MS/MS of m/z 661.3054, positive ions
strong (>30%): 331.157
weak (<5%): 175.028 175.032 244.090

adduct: [2M+H]+
formula: C17H19FN4O2
precursor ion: C34H39F2N8O4+
fragments: 331.157 C17H20FN4O2+
smiles: O=C(c1cc2nccnc2cc1F)N1CCC(N2CCOCC2)C1
instrument: Bruker timsTOF Pro 2
collision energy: 40 eV
ccs: 250.9
